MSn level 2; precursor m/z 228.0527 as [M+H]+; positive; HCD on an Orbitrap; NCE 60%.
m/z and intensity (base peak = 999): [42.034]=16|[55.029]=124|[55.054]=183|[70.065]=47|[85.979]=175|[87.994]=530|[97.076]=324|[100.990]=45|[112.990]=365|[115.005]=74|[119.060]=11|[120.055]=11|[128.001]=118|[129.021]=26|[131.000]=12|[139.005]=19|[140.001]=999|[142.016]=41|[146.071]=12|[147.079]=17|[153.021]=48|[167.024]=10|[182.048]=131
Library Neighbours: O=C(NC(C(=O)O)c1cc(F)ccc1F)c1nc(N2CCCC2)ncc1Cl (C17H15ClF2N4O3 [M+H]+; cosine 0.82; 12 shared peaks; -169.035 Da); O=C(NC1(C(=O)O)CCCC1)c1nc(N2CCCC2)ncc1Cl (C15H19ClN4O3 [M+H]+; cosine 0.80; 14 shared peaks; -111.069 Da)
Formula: C9H10ClN3O2
Smiles: c1(C(=O)O)nc(N2CCCC2)ncc1Cl
